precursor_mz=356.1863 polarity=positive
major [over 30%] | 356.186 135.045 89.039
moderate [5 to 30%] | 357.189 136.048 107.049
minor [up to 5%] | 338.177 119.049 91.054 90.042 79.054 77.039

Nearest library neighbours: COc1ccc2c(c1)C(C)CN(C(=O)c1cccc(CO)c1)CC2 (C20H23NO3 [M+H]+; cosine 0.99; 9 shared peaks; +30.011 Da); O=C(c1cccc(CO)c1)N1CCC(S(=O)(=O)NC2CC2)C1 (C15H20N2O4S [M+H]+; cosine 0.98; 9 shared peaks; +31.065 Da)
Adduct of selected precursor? [M+H]+
Neutral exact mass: 355.1784
Suggest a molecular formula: C21H25NO4
Moieties: amide; alcohol; benzene ring
Can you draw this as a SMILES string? CCOc1cc2c(cc1OCC)CN(C(=O)c1cccc(CO)c1)CC2
MS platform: Bruker timsTOF Pro 2
Collision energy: 20/40/60 eV combined
CCS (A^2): 194.9
